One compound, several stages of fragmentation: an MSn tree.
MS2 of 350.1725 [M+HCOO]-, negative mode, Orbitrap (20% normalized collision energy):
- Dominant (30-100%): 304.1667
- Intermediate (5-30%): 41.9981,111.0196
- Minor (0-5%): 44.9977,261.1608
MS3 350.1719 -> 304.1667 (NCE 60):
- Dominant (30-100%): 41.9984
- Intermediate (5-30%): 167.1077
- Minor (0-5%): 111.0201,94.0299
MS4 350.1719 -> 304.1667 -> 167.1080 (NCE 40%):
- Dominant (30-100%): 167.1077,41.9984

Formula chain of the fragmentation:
C17H24N3O5- -(CH2O2)-> C16H22N3O3-
{"formula": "C16H23N3O3", "smiles": "O=C(NCCn1ccc(=O)[nH]c1=O)C1CC1C1CCCCC1"}
